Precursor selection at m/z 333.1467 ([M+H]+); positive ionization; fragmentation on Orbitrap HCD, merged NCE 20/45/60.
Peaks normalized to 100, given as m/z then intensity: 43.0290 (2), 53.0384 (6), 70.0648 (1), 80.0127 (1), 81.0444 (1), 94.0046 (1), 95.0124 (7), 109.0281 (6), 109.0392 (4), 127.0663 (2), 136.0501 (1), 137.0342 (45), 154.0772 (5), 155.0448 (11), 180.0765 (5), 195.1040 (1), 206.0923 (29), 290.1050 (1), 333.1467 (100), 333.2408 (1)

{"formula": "C15H17FN6O2", "smiles": "Cc1ncnc(N2CCN(C(=O)c3ccc(=O)n(C)n3)CC2)c1F"}
